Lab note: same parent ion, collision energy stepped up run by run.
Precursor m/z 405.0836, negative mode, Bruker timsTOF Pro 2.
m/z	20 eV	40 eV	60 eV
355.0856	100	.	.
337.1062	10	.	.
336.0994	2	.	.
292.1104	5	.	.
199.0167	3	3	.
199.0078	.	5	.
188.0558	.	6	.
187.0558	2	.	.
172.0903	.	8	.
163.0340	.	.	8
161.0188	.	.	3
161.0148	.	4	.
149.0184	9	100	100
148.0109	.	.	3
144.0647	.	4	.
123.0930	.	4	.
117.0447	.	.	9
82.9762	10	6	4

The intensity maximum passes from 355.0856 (C17H15N4O3S-) at low energy to 149.0184 (C7H5N2S-) at high energy.
Question: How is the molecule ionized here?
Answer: [M-H]-
Question: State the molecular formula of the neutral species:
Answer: C18H16F2N4O3S
Question: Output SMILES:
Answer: COC(=O)C(NC(=O)Cn1c(SC(F)F)nc2ccccc21)c1ccccn1
